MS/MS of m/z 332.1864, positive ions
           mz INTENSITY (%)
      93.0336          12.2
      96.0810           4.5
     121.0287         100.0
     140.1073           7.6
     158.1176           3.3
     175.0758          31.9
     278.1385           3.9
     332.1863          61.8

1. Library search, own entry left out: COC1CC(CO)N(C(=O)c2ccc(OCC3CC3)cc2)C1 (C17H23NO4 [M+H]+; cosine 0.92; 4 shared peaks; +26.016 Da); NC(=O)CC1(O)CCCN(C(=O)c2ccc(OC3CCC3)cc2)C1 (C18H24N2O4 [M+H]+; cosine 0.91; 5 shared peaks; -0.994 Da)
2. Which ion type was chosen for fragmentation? [M+H]+
3. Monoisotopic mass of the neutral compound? 331.1784
4. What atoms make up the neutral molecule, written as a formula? C19H25NO4
5. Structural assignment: O=C(O)CC1CCCN(C(=O)c2ccc(OCC3CC3)cc2)CC1
6. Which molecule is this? 2-{1-[4-(cyclopropylmethoxy)benzoyl]azepan-4-yl}acetic acid
7. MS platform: Bruker timsTOF Pro 2
8. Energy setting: 20/40/60 eV combined
9. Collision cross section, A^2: 186.4
